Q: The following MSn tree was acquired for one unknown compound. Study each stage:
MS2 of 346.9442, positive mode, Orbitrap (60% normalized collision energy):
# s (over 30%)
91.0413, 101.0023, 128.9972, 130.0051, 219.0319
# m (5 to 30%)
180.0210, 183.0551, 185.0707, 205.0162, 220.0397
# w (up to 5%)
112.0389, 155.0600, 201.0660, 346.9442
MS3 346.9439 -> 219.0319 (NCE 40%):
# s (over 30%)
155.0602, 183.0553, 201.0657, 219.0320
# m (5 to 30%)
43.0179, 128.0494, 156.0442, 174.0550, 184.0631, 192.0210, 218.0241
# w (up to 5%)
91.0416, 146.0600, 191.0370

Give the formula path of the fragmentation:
C11H9ClIN2O+ -(HI)-> C11H8ClN2O+
Give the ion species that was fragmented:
[M+H]+
Candidate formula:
C11H8ClIN2O
Annotation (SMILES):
Cc1nc(I)ccc1Oc1ccnc(Cl)c1
